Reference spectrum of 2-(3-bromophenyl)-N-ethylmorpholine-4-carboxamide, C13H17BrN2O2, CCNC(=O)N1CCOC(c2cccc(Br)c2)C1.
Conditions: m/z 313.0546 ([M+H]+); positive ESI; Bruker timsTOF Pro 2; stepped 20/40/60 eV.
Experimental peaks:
| m/z | rel. int. |
|---|---|
| 118.068 | 10 |
| 119.073 | 11 |
| 130.066 | 24 |
| 196.984 | 10 |
| 197.992 | 7 |
| 224.008 | 9 |
| 242.018 | 100 |
| 313.055 | 14 |
CCS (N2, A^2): 165.8
